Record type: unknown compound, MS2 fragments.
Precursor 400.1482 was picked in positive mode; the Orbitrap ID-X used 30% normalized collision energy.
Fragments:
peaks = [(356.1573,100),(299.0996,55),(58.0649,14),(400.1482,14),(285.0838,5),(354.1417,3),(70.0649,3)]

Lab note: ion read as [M+H]+, so M = 400.1482 - 1.0073 = 399.1409 Da.
65 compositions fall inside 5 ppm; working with C21H19F2N3O3 (+3.7 ppm; RDBE 13).
Peak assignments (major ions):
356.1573 C20H20F2N3O+, loss of carbon dioxide (CO2)
354.1417 C20H18F2N3O+, loss of formic acid (or H2O + CO) (CH2O2)
299.0996 C17H13F2N2O+, loss of C4H7NO2
285.0838 C16H11F2N2O+, loss of C5H9NO2
58.0649 C3H8N+, loss of C18H12F2N2O3
Bond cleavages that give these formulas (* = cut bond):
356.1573 *c1cn(-c2ccc(F)cc2)c2cc(N3CCN(C)CC3)c(F)cc2c1=O
354.1417 *c1cn(-c2ccc(F)cc2)c2cc(N3CCN(C)CC3)c(F)cc2c1=O
The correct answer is Difloxacin, C21H19F2N3O3, SMILES c1(F)cc2c(=O)c(C(=O)O)cn(-c3ccc(F)cc3)c2cc1N1CCN(C)CC1.
